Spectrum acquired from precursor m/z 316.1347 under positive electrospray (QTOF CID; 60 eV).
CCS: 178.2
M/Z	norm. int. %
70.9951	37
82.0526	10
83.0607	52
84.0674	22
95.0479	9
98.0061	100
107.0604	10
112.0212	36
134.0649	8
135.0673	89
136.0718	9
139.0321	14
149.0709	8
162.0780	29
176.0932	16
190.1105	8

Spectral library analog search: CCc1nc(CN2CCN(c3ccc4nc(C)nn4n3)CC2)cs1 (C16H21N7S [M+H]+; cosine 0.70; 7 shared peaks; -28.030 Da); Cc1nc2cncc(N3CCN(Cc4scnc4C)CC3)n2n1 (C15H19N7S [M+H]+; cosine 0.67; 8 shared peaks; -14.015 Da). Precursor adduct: [M+H]+. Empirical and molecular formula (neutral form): C14H17N7S. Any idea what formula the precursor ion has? C14H18N7S+. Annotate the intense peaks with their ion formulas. 162.0780 C7H8N5+, 135.0673 C6H7N4+, 112.0212 C5H6NS+, 98.0061 C4H4NS+, 83.0607 C4H7N2+. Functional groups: tertiary amine; piperazine; thiazole. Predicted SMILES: c1(C)nnc2ccc(N3CCN(Cc4cscn4)CC3)nn12. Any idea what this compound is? 1-{3-methyl-[1,2,4]triazolo[4,3-b]pyridazin-6-yl}-4-[(1,3-thiazol-4-yl)methyl]piperazine.
